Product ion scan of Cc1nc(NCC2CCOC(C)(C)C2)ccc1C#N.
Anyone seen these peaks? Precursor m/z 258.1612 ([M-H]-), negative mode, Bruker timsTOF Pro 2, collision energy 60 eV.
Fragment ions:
# faint
117.0452 [C7H5N2-]
# moderate
116.0234, 90.0237, 65.0174
# intense
132.0555 [C7H6N3-], 91.0307
CCS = 169.7
